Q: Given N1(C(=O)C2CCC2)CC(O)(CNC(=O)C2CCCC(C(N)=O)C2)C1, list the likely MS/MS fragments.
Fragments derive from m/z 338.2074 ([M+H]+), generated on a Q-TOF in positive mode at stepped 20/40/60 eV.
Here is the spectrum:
81.070[0.27] C6H9+,83.049[0.05] C5H7O+,83.086[0.10] C6H11+,86.060[0.23] C4H8NO+,108.081[0.11] C7H10N+,126.092[0.27] C7H12NO+,154.087[0.28] C8H12NO2+,167.118[0.12] C9H15N2O+,168.102[0.19] C9H14NO2+,185.129[0.06] C9H17N2O2+,203.118[0.09] C12H15N2O+,221.130[0.30] C12H17N2O2+,222.117[0.38],303.172[0.06] C17H23N2O3+,321.181[1.00] C17H25N2O4+,338.208[0.96] C17H28N3O4+
Ion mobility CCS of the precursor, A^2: 175.0
